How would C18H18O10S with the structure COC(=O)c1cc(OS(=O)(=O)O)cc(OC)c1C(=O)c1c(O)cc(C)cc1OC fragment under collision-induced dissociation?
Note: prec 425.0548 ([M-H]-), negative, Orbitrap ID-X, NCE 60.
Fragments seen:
```text
122.037 ... 111 "C7H6O2-"
123.008 ... 20
138.032 ... 66
166.027 ... 699
181.050 ... 999 "C9H9O4-"
225.055 ... 23
254.057 ... 41
```
